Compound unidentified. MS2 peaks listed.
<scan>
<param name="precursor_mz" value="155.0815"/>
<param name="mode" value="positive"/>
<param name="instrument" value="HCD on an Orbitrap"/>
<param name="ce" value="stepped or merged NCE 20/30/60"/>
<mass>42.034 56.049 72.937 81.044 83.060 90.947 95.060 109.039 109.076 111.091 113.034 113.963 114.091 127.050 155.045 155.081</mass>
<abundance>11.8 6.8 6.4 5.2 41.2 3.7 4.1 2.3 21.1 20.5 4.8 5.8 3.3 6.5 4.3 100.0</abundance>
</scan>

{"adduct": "[M+H]+", "neutral_mass": "154.0742", "formula": "C7H10N2O2", "smiles": "c1cn(C(C)C)c(C(=O)O)n1"}
